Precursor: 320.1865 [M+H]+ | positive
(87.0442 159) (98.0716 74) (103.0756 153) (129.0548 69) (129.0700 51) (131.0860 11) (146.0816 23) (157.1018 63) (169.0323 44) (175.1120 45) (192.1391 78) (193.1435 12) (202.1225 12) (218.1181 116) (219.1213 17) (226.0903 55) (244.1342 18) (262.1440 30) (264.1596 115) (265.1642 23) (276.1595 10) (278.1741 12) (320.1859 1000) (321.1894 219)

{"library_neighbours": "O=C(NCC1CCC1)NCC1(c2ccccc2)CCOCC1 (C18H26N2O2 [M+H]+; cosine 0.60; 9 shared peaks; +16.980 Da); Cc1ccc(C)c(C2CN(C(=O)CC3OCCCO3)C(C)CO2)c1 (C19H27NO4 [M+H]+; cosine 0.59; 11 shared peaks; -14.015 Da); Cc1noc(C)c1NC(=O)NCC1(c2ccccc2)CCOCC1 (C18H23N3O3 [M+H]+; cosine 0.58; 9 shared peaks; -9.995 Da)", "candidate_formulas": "C18H25NO4 (+2.7 ppm), C16H30FNS2 (-3.6 ppm), C15H29NO4S (-7.9 ppm), C9H24F3N7S (+8.2 ppm); 19 CHNOPSFCl formulas within 10 ppm", "formula": "C18H25NO4", "precursor_ion": "C18H26NO4+", "fragments": "264.1596 C15H22NO3+; 218.1181 C13H16NO2+; 192.1391 C12H18NO+; 157.1018 C12H13+; 129.0548 C6H9O3+; 103.0756 C5H11O2+; 98.0716 C6H10O+; 87.0442 C4H7O2+", "smiles": "O=C(CC1OCCCO1)NCC1(c2ccccc2)CCOCC1", "instrument": "Bruker timsTOF Pro 2", "collision_energy": "20 eV", "ccs": "175.6"}
